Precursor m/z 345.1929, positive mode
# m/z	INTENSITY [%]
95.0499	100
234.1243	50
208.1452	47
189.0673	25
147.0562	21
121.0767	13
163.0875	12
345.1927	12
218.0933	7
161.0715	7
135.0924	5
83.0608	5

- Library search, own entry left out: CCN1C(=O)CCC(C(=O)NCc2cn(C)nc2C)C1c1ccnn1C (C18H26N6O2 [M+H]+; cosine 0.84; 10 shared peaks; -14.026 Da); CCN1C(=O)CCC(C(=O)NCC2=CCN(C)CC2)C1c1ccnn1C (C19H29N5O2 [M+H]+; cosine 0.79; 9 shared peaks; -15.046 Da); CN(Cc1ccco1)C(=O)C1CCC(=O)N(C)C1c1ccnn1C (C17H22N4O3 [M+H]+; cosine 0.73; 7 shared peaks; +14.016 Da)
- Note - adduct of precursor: [M+H]+
- Candidate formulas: C18H24N4O3 (+2.3 ppm), C12H26F2N4O5 (-4.4 ppm), C14H28F3N2O2P (+4.6 ppm); 41 CHNOPSFCl formulas within 10 ppm
- what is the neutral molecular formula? C18H24N4O3
- Key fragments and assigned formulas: 234.1243 C12H16N3O2+; 208.1452 C11H18N3O+; 189.0673 C10H9N2O2+; 147.0562 C8H7N2O+; 95.0499 C6H7O+
- Propose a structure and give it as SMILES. CCN1C(=O)CCC(C(=O)NCc2occc2C)C1c1ccnn1C
- Which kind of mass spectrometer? Bruker timsTOF Pro 2
- CE: stepped 20/40/60 eV
- Collision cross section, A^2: 182.9
